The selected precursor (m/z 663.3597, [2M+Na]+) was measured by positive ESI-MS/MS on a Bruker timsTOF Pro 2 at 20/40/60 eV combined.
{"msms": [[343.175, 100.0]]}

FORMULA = C16H24N4O3
FRAGMENTS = 343.175 C16H24N4NaO3+
